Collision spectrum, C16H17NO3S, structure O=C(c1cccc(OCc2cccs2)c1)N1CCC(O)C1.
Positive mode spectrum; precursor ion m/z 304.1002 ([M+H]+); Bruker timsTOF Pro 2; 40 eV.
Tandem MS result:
strong (>30%): 97.0109 [C5H5S+]
medium (5-30%): 92.0258 [C6H4O+] 120.0210 [C7H4O2+] 121.0284 [C7H5O2+] 207.0896 [C11H13NO3+]
weak (<5%): 99.0068 208.0962 [C11H14NO3+]
